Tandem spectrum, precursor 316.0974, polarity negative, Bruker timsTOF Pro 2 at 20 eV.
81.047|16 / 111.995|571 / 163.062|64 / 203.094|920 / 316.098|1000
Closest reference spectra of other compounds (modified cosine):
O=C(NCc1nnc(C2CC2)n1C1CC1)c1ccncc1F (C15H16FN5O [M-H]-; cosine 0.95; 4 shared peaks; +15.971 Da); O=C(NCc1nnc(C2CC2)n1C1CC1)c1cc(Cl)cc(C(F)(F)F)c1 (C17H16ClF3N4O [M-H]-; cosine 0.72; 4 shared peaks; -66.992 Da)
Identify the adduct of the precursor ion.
[M-H]-
Monoisotopic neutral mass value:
317.1043
Formulas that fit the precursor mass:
C15H16ClN5O (+1.1 ppm), C9H20FN3O6S (-3.2 ppm), C12H26Cl2NO2P (-9.9 ppm); 56 CHNOPSFCl formulas within 10 ppm
Top-ranked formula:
C15H16ClN5O
Annotated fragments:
203.094 C10H11N4O-, 163.062 C7H7N4O-, 111.995 C5H3ClN-
Propose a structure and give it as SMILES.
C1CC1n1c(CNC(=O)c2ccncc2Cl)nnc1C1CC1
Compound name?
3-chloro-N-[(4,5-dicyclopropyl-4H-1,2,4-triazol-3-yl)methyl]pyridine-4-carboxamide
